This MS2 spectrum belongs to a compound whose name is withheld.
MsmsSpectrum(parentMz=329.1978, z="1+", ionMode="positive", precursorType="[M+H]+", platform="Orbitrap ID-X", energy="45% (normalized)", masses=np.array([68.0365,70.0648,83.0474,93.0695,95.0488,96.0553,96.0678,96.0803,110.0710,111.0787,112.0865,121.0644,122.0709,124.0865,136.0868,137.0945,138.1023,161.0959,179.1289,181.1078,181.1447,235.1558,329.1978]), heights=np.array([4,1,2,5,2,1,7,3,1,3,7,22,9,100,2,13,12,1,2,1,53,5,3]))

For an [M+H]+ ion, the uncharged species has mass 329.1978 - 1.0073 = 328.1905 Da.
Q: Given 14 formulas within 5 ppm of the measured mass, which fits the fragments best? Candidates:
C11H24N10S -0.3 ppm, 88%
C15H25FN4O3 -1.7 ppm, 100%
C18H24N4O2 +1.8 ppm, 100%
C13H25ClN8 +4.4 ppm, 88%
Result: C18H24N4O2 (+1.8 ppm, RDBE 9). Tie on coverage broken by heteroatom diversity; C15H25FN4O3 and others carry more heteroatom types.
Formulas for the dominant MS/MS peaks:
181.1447 C9H17N4+, loss of C9H8O2
138.1023 C7H12N3+, loss of C11H13NO2
137.0945 C7H11N3+, loss of C11H14NO2
124.0865 C6H10N3+, loss of C12H15NO2
122.0709 C6H8N3+, loss of C12H17NO2
121.0644 C8H9O+, loss of C10H16N4O
112.0865 C5H10N3+, loss of C13H15NO2
The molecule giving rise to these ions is n1ccn(CC)c1N1CCN(C(=O)C(C)Oc2ccccc2)CC1 (C18H24N4O2).
